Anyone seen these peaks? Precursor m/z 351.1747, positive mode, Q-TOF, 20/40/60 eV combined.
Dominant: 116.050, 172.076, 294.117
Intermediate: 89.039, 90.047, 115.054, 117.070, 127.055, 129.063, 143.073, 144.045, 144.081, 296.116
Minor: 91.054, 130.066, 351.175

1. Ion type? [M+H]+
2. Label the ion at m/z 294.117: C15H20NO3S+
3. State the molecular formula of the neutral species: C18H26N2O3S
4. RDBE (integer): 7
5. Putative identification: N-cyclopropyl-4-[(N-cyclopropylbutane-1-sulfonamido)methyl]benzamide
6. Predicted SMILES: CCCCS(=O)(=O)N(Cc1ccc(C(=O)NC2CC2)cc1)C1CC1
